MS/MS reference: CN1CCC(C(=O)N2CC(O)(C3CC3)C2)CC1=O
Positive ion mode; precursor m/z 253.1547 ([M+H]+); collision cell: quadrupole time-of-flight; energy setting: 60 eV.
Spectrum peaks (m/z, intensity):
65.037 [137][C5H5+] 67.041 [112][C4H5N+] 67.054 [113][C5H7+] 68.049 [95][C4H6N+] 70.065 [47][C4H8N+] 77.038 [318][C6H5+] 78.034 [109][C5H4N+] 79.054 [58][C6H7+] 80.050 [973][C5H6N+] 81.057 [392][C5H7N+] 82.065 [136][C5H8N+] 84.081 [569][C5H10N+] 94.065 [1000][C6H8N+] 96.044 [199][C5H6NO+] 110.058 [50] 112.076 [702][C6H10NO+]
CCS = 160.5
